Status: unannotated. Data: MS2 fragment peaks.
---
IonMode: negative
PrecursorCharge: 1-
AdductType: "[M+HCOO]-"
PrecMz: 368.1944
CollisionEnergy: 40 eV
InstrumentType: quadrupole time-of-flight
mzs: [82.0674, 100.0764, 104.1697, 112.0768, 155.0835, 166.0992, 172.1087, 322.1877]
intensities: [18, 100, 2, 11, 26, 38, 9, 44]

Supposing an [M+HCOO]- ion, M works out to 368.1944 - 44.9982 = 323.1962 Da.
With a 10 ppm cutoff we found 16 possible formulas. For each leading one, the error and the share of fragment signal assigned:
C15H25N5O3 +1.4 ppm, 99%
C13H27F2N5S +2.1 ppm, 99%
C12H26FN5O4 -2.1 ppm, 99%
C13H22FN9 -6.3 ppm, 99%
C15H25F4N3 -7.0 ppm, 99%
On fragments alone C15H25N5O3 and C13H22FN9 are a draw. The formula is C15H25N5O3 (+1.4 ppm, RDBE 6).
What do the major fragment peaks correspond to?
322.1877 C15H24N5O3-, loss of formic acid from the adduct (CH2O2)
172.1087 C7H14N3O2-, loss of C9H12N2O3
166.0992 C8H12N3O-, loss of C8H14N2O4
155.0835 C7H11N2O2-, loss of C9H15N3O3
112.0768 C6H10NO-, loss of C10H16N4O4
100.0764 C5H10NO-, loss of C11H16N4O4
82.0674 C5H8N-, loss of C11H18N4O5
Here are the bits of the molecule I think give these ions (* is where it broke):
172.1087 *N(*)C(=O)NCCC(=O)NC(C)C
166.0992 *N1CCC(c2nc(C)no2)CC1
155.0835 *C(=O)NCCC(=O)NC(C)C
112.0768 *CCC(=O)NC(C)C
This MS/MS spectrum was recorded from CC(C)NC(=O)CCNC(=O)N1CCC(c2nc(C)no2)CC1, which has the formula C15H25N5O3.
